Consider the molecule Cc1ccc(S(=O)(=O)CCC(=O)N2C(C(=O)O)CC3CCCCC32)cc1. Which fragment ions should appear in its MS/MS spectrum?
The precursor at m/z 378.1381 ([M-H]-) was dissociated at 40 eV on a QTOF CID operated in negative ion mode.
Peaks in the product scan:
strong (>30%): 155.017 [C7H7O2S-]
medium (5-30%): 91.056 [C7H7-] 178.123 [C11H16NO-] 222.113 [C12H16NO3-]
weak (<5%): 63.963 [O2S-] 107.051 [C7H7O-] 176.107 [C11H14NO-]
